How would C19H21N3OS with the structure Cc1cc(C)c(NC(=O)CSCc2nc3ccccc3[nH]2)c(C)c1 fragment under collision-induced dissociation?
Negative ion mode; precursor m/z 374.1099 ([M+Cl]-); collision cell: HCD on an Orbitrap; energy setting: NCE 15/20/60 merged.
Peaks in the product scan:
ions = [(72.975, 5.8), (131.061, 4.1), (134.097, 3.7), (143.061, 2.9), (161.017, 87.3), (203.027, 2.3), (207.071, 2.2), (208.079, 6.8), (338.133, 100.0)]
